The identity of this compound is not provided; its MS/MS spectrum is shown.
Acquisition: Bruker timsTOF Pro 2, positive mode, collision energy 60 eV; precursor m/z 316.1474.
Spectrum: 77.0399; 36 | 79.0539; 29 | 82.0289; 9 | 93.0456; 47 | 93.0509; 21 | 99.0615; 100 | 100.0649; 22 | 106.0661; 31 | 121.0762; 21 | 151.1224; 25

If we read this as [M+H]+, the neutral should be 316.1474 - 1.0073 = 315.1401 Da.
Within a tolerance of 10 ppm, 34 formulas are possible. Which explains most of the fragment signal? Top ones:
C14H19F2N3O3 +2.1 ppm, 100%
C12H16F3N7 -5.7 ppm, 94%
C17H18FN3O2 +5.8 ppm, 94%
C9H17F4N7O -9.4 ppm, 94%
C12H18F5N3O +9.9 ppm, 94%
C14H19F2N3O3 (+2.1 ppm, RDBE 6) gives the best fit to the product ions.
Product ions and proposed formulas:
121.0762 C7H9N2+, loss of C7H11F2NO3
99.0615 C6H8F+, loss of C8H12FN3O3
93.0509 C4H7F2+, loss of C10H13N3O3
82.0289 C4H4NO+, loss of C10H16F2N2O2
79.0539 C6H7+, loss of C8H13F2N3O3
Structure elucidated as n1c(C)noc1COC1CN(C(=O)C2CCCC(F)(F)C2)C1; its formula is C14H19F2N3O3.
